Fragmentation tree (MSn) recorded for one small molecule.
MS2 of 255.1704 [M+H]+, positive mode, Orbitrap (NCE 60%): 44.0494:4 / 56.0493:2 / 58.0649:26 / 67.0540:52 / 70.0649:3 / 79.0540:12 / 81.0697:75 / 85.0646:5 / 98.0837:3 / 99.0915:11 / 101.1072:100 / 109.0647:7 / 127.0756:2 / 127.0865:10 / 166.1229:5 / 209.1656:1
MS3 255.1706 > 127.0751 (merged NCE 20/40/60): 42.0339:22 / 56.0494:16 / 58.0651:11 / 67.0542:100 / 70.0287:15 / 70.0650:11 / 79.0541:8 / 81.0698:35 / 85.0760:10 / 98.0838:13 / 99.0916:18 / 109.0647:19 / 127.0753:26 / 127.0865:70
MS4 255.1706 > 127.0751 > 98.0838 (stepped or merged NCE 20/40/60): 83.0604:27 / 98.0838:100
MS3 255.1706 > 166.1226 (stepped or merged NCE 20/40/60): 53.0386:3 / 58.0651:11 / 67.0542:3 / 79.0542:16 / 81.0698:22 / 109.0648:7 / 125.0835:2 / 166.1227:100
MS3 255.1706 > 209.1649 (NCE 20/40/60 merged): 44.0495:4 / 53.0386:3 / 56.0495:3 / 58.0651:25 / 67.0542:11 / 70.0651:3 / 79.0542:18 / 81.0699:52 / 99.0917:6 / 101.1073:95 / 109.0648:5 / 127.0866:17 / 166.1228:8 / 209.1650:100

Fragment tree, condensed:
C13H23N2O3+ -(C6H12N2O)-> C7H11O2+
C13H23N2O3+ -(C3H7NO2)-> C10H16NO+
C13H23N2O3+ -(CH2O2)-> C12H21N2O+
formula: C13H22N2O3
smiles: CN1CCN(C(=O)CC2(C(=O)O)CCCC2)CC1
